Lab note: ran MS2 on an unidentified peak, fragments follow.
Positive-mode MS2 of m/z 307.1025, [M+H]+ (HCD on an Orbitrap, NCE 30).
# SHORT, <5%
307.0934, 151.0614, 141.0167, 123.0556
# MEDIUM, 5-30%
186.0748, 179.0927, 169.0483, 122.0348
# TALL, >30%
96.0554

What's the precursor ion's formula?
C14H16FN4OS+
Fragment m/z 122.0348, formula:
C5H4N3O+
m/z 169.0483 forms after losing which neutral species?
C5H6N4O
Neutral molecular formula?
C14H15FN4OS
Elucidated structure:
O=C(NCCCSc1ccc(F)cc1)Nc1ncccn1
